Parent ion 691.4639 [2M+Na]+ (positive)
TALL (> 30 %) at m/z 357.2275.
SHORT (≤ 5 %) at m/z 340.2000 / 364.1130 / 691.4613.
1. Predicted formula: C18H30N4O2
2. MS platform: Bruker timsTOF Pro 2
3. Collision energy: 20/40/60 eV combined
4. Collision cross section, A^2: 254.9
